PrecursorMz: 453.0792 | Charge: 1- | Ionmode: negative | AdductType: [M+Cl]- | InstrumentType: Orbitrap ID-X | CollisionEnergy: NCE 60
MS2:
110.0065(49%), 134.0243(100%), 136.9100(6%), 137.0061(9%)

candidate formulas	C22H18N4O3S (-0.4 ppm), C11H18ClF3N8O4 (+1.5 ppm), C15H15FN10O2S (+3.3 ppm), C22H21ClF2N2S (+3.8 ppm), C18H17F2N6O2P (-4.9 ppm); 117 CHNOPSFCl formulas within 5 ppm
formula	C22H18N4O3S
precursor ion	C22H18ClN4O3S-
smiles	O=C(CSc1ccncc1)Nc1ccc(OCc2nnc(-c3ccccc3)o2)cc1
name	N-{4-[(5-PHENYL-1,3,4-OXADIAZOL-2-YL)METHOXY]PHENYL}-2-(PYRIDIN-4-YLSULFANYL)ACETAMIDE
